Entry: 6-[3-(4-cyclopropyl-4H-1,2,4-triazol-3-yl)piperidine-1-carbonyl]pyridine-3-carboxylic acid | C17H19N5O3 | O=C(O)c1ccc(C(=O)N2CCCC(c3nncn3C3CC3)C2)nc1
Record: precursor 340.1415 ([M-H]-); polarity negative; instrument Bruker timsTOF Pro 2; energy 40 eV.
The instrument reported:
	122.073[10] = C6H8N3-
	149.083[8] = C7H9N4-
	228.125[7] = C12H14N5-
	256.120[100] = C13H14N5O-
